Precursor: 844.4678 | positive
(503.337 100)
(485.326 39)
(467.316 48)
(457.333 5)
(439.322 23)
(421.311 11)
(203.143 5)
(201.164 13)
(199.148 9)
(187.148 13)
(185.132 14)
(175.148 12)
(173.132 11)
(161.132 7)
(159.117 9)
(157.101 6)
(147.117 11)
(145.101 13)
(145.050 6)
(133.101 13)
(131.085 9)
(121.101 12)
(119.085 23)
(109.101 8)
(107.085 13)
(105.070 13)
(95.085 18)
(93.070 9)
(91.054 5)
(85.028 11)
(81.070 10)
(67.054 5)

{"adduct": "[M+NH4]+", "formula": "C42H66O16", "rdbe": "10", "class": "Lipids and lipid-like molecules > Prenol lipids > Triterpenoids", "smiles": "CC1(C)CCC2(C(=O)OC3OC(COC4OC(CO)C(O)C(O)C4O)C(O)C(O)C3O)CCC3(C)C(=CCC4C5(C)CCC(O)C(C)(C(=O)O)C5CCC43C)C2C1O", "instrument": "Orbitrap ID-X", "collision_energy": "merged NCE 15/20/60"}
